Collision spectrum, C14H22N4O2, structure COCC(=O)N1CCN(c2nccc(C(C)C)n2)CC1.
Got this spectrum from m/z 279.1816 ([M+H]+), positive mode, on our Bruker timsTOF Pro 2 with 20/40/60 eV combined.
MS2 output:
116.0711|11 "C5H10NO2+",148.0880|9 "C8H10N3+",149.0953|11,164.1191|37 "C9H14N3+",190.1352|18 "C11H16N3+",205.1456|9 "C11H17N4+",207.1616|9 "C11H19N4+",279.1823|100 "C14H23N4O2+"
